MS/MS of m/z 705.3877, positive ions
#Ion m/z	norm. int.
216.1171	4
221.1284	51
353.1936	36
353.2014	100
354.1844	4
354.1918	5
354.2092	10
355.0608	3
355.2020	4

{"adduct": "[2M+H]+", "neutral_mass": "352.1899", "formula": "C20H24N4O2", "smiles": "COc1ccc(CNC(=O)NCCCn2c(C)nc3ccccc32)cc1", "instrument": "Bruker timsTOF Pro 2", "collision_energy": "40 eV", "ccs": "258.4"}
